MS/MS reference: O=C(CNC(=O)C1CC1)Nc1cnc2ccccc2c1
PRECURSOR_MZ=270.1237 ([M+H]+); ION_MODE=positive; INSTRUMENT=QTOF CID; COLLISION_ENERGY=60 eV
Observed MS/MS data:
**HIGH, over 30%** 157.0765 145.0767 130.0655 118.0651 129.0575 128.0502 117.0577 91.0544
CCS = 164.7
